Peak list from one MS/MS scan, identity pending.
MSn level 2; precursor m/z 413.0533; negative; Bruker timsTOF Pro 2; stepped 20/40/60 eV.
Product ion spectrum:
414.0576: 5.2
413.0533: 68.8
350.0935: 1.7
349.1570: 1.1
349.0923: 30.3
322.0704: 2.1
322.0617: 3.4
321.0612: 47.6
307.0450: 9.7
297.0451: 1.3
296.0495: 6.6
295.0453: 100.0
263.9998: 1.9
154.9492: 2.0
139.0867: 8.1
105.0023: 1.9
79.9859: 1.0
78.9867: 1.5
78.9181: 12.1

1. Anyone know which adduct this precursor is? [M-H]-
2. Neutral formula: C17H23BrN2O3S
3. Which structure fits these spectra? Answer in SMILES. O=C(CN1CCS(=O)(=O)CC1)NC1(c2ccc(Br)cc2)CCCC1
